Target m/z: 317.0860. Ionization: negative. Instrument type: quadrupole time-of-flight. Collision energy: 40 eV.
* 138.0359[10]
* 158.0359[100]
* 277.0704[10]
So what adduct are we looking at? [M-H]-. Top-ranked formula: C15H12F2N4O2. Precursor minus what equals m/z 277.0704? F2H2. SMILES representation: O=C(Nc1cccc2cn[nH]c12)c1cccc(OCC(F)F)n1.
